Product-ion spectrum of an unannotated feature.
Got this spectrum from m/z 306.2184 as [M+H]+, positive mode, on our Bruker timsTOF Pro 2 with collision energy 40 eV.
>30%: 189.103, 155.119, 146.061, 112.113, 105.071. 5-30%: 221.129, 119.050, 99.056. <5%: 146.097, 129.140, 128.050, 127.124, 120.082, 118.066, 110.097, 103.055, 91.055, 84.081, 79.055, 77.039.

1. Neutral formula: C17H27N3O2
2. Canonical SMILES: COCc1ccccc1CNC(=O)NCCN1CCCCC1
